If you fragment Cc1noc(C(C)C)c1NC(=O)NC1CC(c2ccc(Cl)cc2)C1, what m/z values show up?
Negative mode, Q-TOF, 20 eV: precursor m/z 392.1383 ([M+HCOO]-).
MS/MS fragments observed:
346.133 100 C18H21ClN3O2-
305.107 80
303.078 20
262.051 8
98.062 8 C5H8NO-
139.088 7 C7H11N2O-
CCS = 203.0
